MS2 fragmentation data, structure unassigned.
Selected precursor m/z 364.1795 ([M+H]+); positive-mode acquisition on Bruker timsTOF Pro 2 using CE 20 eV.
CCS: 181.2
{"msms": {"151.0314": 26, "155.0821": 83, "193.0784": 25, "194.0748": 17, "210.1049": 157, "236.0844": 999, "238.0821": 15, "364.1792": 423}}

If [M+H]+ is correct, the neutral compound is 364.1795 - 1.0073 = 363.1722 Da.
55 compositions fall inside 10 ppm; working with C19H26ClN3O2 (+2.4 ppm; RDBE 8).
Consistent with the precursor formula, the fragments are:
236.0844 C13H15ClNO+, loss of C6H12N2O
210.1049 C12H17ClN+, loss of C7H10N2O2
155.0821 C7H11N2O2+, loss of C12H16ClN
Substructure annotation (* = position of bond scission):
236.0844 *C(=O)N1CCC(C)(c2cccc(Cl)c2)CC1
210.1049 *N1CCC(C)(c2cccc(Cl)c2)CC1
155.0821 *C(=O)NCC1CC(=O)N(C)C1
The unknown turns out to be 4-(3-chlorophenyl)-4-methyl-N-[(1-methyl-5-oxopyrrolidin-3-yl)methyl]piperidine-1-carboxamide; its formula is C19H26ClN3O2 and its SMILES is CN1CC(CNC(=O)N2CCC(C)(c3cccc(Cl)c3)CC2)CC1=O.
Stereo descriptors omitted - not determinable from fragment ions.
